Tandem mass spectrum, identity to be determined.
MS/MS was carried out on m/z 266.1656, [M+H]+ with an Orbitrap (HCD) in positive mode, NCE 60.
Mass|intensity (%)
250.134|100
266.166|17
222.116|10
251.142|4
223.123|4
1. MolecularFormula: C17H19N3
2. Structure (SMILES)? CN(C)c1ccc2cc3ccc(N(C)C)cc3nc2c1
3. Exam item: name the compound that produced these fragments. Acridine orange
